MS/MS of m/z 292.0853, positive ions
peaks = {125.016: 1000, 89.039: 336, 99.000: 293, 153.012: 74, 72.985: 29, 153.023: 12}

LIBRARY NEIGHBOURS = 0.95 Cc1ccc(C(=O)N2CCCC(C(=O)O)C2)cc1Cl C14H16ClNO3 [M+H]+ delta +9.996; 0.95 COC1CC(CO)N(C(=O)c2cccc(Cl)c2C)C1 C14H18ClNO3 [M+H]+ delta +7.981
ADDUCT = [M+H]+
NEUTRAL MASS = 291.0775
CANDIDATE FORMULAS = C14H14ClN3O2 (+2.0 ppm), C12H10FN5O3 (+4.3 ppm), C7H11ClFN9O (+7.3 ppm), C9H11F6N3O (-9.0 ppm); 46 CHNOPSFCl formulas within 10 ppm
FORMULA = C14H14ClN3O2
DIAGNOSTIC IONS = 125.016 = chlorobenzyl
SMILES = Cc1cc(Cl)cc(C(=O)NCc2nnc(C3CC3)o2)c1
INSTRUMENT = Bruker timsTOF Pro 2
COLLISION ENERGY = 60 eV
CCS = 172.7
